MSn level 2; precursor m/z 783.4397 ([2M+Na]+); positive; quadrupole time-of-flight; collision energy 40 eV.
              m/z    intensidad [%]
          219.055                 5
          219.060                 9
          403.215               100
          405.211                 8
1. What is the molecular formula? C19H32N4O2S
2. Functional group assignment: tertiary amine, urea, thiazole
3. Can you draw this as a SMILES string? CCc1nc(CCNC(=O)N2CCN(C)C3(CCOCC3)CC2)sc1C
4. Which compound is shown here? N-[2-(4-ethyl-5-methyl-1,3-thiazol-2-yl)ethyl]-7-methyl-3-oxa-7,10-diazaspiro[5.6]dodecane-10-carboxamide
